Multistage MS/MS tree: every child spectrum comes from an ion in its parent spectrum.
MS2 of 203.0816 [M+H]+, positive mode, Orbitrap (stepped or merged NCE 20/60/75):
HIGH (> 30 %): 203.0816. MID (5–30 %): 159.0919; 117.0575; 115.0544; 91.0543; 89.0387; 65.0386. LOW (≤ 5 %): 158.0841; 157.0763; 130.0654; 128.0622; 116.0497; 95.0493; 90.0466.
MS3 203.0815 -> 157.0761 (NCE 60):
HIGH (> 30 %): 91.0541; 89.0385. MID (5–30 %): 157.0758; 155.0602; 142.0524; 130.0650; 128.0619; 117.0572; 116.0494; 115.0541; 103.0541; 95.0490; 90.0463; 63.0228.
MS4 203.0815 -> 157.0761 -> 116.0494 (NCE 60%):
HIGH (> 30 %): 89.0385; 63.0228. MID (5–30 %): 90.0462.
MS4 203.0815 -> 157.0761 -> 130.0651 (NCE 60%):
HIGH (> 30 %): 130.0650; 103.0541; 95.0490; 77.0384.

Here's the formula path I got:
C11H11N2O2+ -(CH2O2)-> C10H9N2+ -(C2H3N)-> C8H6N+
C11H11N2O2+ -(CH2O2)-> C10H9N2+ -(CHN)-> C9H8N+
Q: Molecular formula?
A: C11H10N2O2
Q: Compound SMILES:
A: Cc1nnc2ccc(C(=O)O)cc2c1C
